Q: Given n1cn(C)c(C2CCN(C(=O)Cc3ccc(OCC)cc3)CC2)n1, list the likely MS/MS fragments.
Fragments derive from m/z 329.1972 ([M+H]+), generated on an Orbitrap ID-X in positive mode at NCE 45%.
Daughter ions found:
{"ms2": [[82.0650,0.043,"C5H8N+"],[84.0555,0.023,"C3H6N3+"],[107.0490,0.174,"C7H7O+"],[135.0803,0.204,"C9H11O+"],[150.1025,0.039,"C8H12N3+"],[165.1135,0.057,"C8H13N4+"],[167.1291,1.000,"C8H15N4+"],[228.1386,0.048,"C15H18NO+"],[311.1868,0.043,"C18H23N4O+"]]}
